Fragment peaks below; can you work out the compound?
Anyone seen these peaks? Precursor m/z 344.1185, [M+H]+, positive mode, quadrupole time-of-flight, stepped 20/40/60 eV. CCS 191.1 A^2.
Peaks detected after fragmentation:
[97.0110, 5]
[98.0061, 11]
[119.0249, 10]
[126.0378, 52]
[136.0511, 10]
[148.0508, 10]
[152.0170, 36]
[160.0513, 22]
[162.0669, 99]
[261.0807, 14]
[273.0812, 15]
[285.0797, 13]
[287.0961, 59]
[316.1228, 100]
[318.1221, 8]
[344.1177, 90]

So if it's [M+H]+, the molecule itself is 344.1185 - 1.0073 = 343.1112 Da.
Only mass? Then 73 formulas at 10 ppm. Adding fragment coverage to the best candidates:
C8H19ClFN9OS +1.9 ppm, 83%
C16H17N5O2S +2.7 ppm, 96%
C13H15F2N5O4 +5.9 ppm, 76%
C16H17N5O2S is favoured by the fragmentation data (+2.7 ppm; RDBE 11).
What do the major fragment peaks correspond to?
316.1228 C15H18N5OS+, loss of carbon monoxide (CO)
287.0961 C14H15N4OS+, loss of C2H3NO
273.0812 C13H13N4OS+, loss of C3H5NO
162.0669 C8H8N3O+, loss of C8H10N2OS
160.0513 C8H6N3O+, loss of C8H12N2OS
152.0170 C7H6NOS+, loss of C9H12N4O
126.0378 C6H8NS+, loss of C10H10N4O2
Identified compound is 2-cyclopropyl-N-[6-(3-oxopiperazin-1-yl)pyridin-3-yl]-1,3-thiazole-4-carboxamide; C16H17N5O2S; N(C(=O)c1csc(C2CC2)n1)c1ccc(N2CCNC(=O)C2)nc1
